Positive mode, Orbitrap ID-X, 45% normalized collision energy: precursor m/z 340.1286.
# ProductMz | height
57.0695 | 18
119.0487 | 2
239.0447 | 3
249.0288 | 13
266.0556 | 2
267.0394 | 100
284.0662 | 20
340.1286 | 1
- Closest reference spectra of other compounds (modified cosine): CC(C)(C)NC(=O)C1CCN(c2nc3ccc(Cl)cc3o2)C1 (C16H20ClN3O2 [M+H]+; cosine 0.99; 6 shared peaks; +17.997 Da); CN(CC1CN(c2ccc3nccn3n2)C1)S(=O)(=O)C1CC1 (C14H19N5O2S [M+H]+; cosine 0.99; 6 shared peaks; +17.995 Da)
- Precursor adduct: [M+H]+
- Chemical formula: C16H19F2N3OS
- Connectivity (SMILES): CC(C)(C)NC(=O)C1CCN(c2nc3c(F)cc(F)cc3s2)C1
